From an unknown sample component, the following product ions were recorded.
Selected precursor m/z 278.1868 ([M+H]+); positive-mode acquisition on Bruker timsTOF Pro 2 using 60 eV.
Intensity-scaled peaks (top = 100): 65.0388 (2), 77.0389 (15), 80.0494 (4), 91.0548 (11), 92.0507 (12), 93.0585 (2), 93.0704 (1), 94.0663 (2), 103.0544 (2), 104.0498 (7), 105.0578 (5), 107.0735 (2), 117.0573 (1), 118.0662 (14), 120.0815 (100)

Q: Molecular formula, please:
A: C15H23N3O2
Q: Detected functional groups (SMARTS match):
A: urea, pyridine, morpholine
Q: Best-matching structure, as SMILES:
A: CCC1CN(C(=O)NCCc2ccncc2C)CCO1
